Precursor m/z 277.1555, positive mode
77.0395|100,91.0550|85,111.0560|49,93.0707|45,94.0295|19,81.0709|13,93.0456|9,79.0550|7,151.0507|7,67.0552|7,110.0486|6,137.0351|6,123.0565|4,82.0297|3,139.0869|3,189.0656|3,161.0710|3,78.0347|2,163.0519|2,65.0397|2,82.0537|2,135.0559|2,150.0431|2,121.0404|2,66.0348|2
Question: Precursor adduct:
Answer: [M+H]+
Question: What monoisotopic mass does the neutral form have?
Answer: 276.1474
Question: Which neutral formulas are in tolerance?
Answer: C15H20N2O3 (+3.0 ppm), C14H25ClO3 (-3.6 ppm), C12H24N2O3S (-9.2 ppm); 14 CHNOPSFCl formulas within 10 ppm
Question: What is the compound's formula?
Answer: C15H20N2O3
Question: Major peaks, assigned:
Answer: 111.0560 C5H7N2O+, 91.0550 C7H7+, 77.0395 C6H5+
Question: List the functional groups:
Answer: amide; pyridine
Question: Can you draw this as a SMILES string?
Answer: CCOc1cccnc1NC(=O)C1OCC2CCCC21
Question: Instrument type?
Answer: Bruker timsTOF Pro 2
Question: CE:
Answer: 60 eV
Question: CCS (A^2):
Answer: 163.6
